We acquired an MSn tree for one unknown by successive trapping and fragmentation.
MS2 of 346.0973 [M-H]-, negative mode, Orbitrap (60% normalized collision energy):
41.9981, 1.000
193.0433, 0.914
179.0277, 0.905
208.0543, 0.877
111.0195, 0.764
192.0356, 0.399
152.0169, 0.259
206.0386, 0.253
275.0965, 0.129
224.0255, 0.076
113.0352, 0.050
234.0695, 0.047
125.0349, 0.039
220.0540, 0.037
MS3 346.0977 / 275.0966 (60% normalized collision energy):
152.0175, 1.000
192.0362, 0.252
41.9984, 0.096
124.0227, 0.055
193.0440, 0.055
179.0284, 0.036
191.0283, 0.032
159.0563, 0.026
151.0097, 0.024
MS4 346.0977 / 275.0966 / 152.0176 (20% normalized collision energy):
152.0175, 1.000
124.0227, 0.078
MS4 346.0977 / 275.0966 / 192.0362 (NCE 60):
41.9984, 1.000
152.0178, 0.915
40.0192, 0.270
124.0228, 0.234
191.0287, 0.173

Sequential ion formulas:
C15H16N5O3S-, minus C2HNO2 gives C13H15N4OS-, minus C4H7N2 gives C9H8N2OS-
- Which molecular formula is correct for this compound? C15H17N5O3S
- Annotated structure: C1(=O)NC(=O)N2CCN(Cc3nc4sc(C)c(C)c4c(=O)[nH]3)CC12
